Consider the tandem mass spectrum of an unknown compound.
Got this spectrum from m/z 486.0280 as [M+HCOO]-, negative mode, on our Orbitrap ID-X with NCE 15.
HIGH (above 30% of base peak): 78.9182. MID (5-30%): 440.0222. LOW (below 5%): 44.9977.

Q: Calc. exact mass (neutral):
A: 441.0300
Q: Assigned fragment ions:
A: 440.0222 C18H14BrF3N3O2-
Q: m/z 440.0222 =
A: C18H14BrF3N3O2-
Q: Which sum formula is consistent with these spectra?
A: C18H15BrF3N3O2
Q: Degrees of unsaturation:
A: 11
Q: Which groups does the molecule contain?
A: amide, lactam, benzene ring, pyridine, piperazine, trifluoromethyl, aryl bromide
Q: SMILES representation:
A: O=C(Cc1ccccc1Br)N1CCN(c2ccnc(C(F)(F)F)c2)C(=O)C1
